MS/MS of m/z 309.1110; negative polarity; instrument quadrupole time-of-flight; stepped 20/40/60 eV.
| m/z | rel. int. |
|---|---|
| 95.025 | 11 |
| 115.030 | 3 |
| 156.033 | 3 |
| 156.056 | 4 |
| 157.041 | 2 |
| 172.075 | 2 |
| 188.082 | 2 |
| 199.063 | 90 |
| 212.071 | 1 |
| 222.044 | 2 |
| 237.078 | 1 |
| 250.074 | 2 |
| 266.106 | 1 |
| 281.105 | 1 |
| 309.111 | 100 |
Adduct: [M-H]-
Formula: C15H14N6O2
Name: 6-methoxy-N-[3-(5-methyl-1H-1,2,4-triazol-3-yl)phenyl]pyridazine-3-carboxamide
Smiles: COc1ccc(C(=O)Nc2cccc(-c3n[nH]c(C)n3)c2)nn1
